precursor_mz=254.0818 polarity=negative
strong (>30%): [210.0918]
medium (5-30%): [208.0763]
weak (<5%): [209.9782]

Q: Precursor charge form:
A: [M-H]-
Q: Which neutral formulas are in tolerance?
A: C7H17N3O5S (+0.7 ppm), C15H13NO3 (-1.8 ppm), C10H13F4NO2 (+3.3 ppm), C8H10FN7O2 (+4.2 ppm); 12 CHNOPSFCl formulas within 5 ppm
Q: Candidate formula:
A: C15H13NO3
Q: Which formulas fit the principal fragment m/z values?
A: 210.0918 C14H12NO-, 208.0763 C14H10NO-
Q: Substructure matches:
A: carboxylic acid; ketone; aniline nitrogen; benzene ring
Q: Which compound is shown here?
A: Amfenac
Q: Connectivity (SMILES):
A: Nc1c(CC(=O)O)cccc1C(=O)c1ccccc1
Q: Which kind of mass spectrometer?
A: Orbitrap ID-X
Q: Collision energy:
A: 15% (normalized)
